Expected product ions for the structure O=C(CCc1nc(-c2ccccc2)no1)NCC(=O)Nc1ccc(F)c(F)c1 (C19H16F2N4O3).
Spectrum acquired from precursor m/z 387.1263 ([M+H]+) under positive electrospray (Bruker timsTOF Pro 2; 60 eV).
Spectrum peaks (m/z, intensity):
173.072 (444) / 156.045 (168) / 155.061 (56) / 146.061 (78) / 145.077 (75) / 142.047 (125) / 131.064 (118) / 130.066 (399) / 130.030 (72) / 128.051 (90) / 119.061 (1000) / 118.066 (42) / 112.040 (40) / 94.066 (57) / 84.046 (161) / 77.040 (251)
CCS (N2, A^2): 182.1
